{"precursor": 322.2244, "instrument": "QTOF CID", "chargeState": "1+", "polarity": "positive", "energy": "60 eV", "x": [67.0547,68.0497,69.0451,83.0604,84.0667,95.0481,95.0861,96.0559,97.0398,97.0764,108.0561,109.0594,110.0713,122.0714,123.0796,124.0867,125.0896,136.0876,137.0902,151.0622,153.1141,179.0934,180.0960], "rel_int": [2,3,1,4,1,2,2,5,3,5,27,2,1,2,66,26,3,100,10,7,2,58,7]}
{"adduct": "[M+H]+", "formula": "C16H27N5O2", "rdbe": "6", "smiles": "C(CNC(=O)NCC1(CCOC)CCC1)c1nnc2n1CCC2"}
